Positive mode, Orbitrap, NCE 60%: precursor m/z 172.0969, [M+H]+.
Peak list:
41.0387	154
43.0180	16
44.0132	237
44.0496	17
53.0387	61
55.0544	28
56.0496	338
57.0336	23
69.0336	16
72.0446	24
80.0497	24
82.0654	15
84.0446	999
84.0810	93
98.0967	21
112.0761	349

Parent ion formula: C8H14NO3+. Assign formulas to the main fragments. 112.0761 C6H10NO+, 84.0446 C4H6NO+, 56.0496 C3H6N+. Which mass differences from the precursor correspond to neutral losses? C2H4O2 (acetic acid) to 112.0761, C4H8O2 (C4H8O2) to 84.0446. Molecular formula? C8H13NO3. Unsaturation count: 3. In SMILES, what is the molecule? CCN1C(=O)CCC1CC(=O)O.
